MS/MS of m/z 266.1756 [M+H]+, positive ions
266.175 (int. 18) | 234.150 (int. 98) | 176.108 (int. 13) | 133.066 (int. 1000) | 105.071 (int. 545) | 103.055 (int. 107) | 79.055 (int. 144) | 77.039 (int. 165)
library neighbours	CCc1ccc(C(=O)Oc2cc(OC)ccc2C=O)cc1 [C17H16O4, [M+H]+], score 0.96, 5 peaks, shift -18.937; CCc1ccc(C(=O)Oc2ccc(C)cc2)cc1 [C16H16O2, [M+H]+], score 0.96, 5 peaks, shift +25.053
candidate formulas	C15H23NO3 (+2.0 ppm), C13H25F2NS (+2.8 ppm), C13H20FN5 (-7.4 ppm), C8H20FN7O2 (+7.8 ppm); 8 CHNOPSFCl formulas within 10 ppm
formula	C15H23NO3
fragments	234.150 C14H20NO2+; 133.066 C9H9O+; 105.071 C8H9+; 103.055 C8H7+; 77.039 C6H5+
smiles	C(CN(CCOC)C(=O)c1cccc(C)c1C)OC
name	N,N-bis(2-methoxyethyl)-2,3-dimethylbenzamide
instrument	Bruker timsTOF Pro 2
collision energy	20/40/60 eV combined
ccs	158.8
